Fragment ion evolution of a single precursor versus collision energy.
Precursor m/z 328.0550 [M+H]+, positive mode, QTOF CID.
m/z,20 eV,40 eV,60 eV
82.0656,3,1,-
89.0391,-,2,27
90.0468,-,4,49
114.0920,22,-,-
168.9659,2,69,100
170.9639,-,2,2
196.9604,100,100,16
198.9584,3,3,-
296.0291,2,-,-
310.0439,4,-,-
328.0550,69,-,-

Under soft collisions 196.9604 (C8H6BrO+) leads; under hard collisions 168.9659 (C7H6Br+) leads.
1. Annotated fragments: 196.9604 C8H6BrO+; 168.9659 C7H6Br+; 114.0920 C6H12NO+; 90.0468 C7H6+; 89.0391 C7H5+
2. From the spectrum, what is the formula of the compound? C14H18BrNO3
3. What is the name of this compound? [(2S,4R)-1-(5-bromo-2-methylbenzoyl)-4-methoxypyrrolidin-2-yl]methanol
4. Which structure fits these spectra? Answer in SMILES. COC1CC(CO)N(C(=O)c2cc(Br)ccc2C)C1
